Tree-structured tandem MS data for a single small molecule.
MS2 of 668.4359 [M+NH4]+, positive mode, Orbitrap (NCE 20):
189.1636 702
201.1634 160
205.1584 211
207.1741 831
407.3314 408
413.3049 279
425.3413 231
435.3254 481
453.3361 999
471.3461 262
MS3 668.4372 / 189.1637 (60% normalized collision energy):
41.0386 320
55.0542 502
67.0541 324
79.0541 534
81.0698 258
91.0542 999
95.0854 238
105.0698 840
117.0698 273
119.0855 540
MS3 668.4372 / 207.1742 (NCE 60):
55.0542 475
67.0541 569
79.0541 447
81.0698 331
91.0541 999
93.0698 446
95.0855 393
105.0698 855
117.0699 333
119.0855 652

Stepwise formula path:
C36H62NO10+, minus C22H41NO10 gives C14H21+
C36H62NO10+, minus C22H39NO9 gives C14H23O+
Formula: C36H58O10
Class: Lipids and lipid-like molecules > Prenol lipids > Terpene glycosides
Smiles: CC1CCC2(C(=O)OC3OC(CO)C(O)C(O)C3O)CCC3(C)C(=CCC4C5(C)CCC(O)C(C)(CO)C5CCC43C)C2C1(C)O
Name: Pedunculoside
Reported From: Ilex rotunda, Rubus ellipticus, among others
